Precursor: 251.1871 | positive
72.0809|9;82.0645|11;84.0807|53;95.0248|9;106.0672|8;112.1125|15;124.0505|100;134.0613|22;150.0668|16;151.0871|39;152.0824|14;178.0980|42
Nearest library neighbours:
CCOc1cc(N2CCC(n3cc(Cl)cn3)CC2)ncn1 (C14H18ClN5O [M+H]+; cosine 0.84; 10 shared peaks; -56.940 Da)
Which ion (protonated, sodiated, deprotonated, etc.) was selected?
[M+H]+
Which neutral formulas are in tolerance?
C13H22N4O (+1.8 ppm), C10H23FN4O2 (-2.7 ppm), C11H27N2O2P (-4.8 ppm), C12H27ClN2O (-5.5 ppm), C12H26O5 (+7.2 ppm)
Formula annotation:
C13H22N4O
Determine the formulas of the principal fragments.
178.0980 C9H12N3O+; 151.0871 C8H11N2O+; 150.0668 C7H8N3O+; 124.0505 C5H6N3O+; 84.0807 C5H10N+
Translate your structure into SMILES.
n1cnc(N2CCC(N(C)C)C2C)cc1OCC
MS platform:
Bruker timsTOF Pro 2
CE:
40 eV
Collision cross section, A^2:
160.4
